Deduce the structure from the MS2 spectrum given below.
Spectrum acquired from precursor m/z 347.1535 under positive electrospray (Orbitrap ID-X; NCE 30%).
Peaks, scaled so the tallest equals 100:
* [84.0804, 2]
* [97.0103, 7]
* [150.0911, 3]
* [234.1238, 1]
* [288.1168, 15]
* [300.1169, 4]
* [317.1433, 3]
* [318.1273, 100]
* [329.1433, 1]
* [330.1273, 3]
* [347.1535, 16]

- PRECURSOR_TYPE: [M+H]+
- Molecular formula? C17H22N4O2S
- SMILES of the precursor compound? O=C(CN1CCc2[nH]cnc2C12CCOCC2)NCc1cccs1
